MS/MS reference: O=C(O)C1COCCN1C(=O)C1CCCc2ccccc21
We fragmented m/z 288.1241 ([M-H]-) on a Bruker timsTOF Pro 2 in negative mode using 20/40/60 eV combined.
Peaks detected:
strong (>30%): 130.0507 [C5H8NO3-] 131.0863 [C10H11-] 175.0759 [C11H11O2-]
medium (5-30%): 244.1343 [C15H18NO2-] 288.1247 [C16H18NO4-]
weak (<5%): 86.0601 [C4H8NO-]
